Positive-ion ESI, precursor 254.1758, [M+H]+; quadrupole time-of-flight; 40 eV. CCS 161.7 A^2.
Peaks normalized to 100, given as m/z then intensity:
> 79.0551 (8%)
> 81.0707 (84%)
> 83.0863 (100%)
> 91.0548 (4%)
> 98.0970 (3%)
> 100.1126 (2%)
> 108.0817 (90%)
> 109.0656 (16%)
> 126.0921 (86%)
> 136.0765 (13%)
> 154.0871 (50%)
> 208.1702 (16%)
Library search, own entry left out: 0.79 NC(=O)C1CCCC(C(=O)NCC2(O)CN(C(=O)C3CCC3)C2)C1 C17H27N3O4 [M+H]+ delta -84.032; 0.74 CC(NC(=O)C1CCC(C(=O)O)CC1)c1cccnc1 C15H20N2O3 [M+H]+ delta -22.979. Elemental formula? C14H23NO3. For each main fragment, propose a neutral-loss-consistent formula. 154.0871 C8H12NO2+; 126.0921 C7H12NO+; 108.0817 C7H10N+; 83.0863 C6H11+; 81.0707 C6H9+. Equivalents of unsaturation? 4. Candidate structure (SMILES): O=C(O)C1CCCC(C(=O)NC2CCCCC2)C1.
